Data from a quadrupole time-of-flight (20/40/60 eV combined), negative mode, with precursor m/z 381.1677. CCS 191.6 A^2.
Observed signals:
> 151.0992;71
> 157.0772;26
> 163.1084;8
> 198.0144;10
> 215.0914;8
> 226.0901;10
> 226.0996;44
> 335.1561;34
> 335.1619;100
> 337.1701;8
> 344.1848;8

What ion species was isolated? [M+HCOO]-
Write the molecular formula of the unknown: C18H20N6O
Report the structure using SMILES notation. CCc1nnc2n1CCN(C(=O)Cc1cnn(-c3ccccc3)c1)C2
